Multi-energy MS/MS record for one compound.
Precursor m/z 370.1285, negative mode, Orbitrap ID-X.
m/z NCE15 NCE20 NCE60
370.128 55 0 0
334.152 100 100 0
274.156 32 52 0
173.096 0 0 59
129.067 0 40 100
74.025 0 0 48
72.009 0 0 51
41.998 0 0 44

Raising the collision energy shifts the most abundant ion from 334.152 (C15H20N5O4-) to 129.067 (C5H9N2O2-).
Adduct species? [M+Cl]-. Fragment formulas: 334.152 C15H20N5O4-, 173.096 C10H11N3-, 129.067 C5H9N2O2-, 74.025 C2H4NO2-, 72.009 C2H2NO2-, 41.998 CNO-. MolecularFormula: C15H21N5O4. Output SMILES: NC(=O)C1CN(C(=O)Nc2ccc(N3CCOCC3)nc2)CCO1.
